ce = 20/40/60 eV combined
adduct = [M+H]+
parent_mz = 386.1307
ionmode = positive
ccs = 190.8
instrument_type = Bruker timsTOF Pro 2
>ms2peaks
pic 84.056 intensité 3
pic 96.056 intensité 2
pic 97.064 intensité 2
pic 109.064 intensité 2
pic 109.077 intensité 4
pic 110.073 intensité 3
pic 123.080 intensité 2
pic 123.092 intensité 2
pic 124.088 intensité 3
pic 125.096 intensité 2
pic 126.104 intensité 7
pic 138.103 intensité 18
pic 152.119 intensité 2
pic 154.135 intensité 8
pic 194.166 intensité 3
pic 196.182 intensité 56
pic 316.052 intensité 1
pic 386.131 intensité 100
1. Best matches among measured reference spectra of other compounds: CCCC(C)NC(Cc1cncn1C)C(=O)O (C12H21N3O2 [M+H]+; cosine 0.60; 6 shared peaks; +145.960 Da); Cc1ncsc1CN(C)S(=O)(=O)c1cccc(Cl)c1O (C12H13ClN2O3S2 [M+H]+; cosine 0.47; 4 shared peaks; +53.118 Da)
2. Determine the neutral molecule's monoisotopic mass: 385.1227
3. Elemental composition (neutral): C17H24ClN3O3S
4. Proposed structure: CC(C)CCn1ncc(NS(=O)(=O)c2cccc(Cl)c2O)c1C(C)C
